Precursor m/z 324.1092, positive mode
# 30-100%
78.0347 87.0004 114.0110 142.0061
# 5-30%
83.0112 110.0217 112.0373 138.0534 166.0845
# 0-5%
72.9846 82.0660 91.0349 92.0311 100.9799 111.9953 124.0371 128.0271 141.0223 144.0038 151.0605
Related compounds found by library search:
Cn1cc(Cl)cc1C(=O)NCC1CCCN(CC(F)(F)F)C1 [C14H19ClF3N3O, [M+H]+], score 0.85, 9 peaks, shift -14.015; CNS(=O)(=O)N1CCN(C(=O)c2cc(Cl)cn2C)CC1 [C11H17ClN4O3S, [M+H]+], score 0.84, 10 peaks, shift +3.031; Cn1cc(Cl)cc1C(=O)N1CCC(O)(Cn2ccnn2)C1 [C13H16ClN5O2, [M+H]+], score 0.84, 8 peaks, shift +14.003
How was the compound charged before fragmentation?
[M+H]+
Possible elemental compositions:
C13H17ClF3N3O (+2.2 ppm), C11H22ClF3NO2P (-3.0 ppm), C14H12F3N5O (+7.8 ppm), C12H19ClFN3O4 (-8.9 ppm), C11H19F2N5S2 (-9.5 ppm); 53 CHNOPSFCl formulas within 10 ppm
Assigned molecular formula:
C13H17ClF3N3O
Major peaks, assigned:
166.0845 C7H11F3N+; 142.0061 C6H5ClNO+; 138.0534 C5H7F3N+; 114.0110 C5H5ClN+; 110.0217 C3H3F3N+
What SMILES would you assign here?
Cn1cc(Cl)cc1C(=O)NC1CCCN(CC(F)(F)F)C1
Instrument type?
Bruker timsTOF Pro 2
Energy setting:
60 eV
CCS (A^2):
169.2
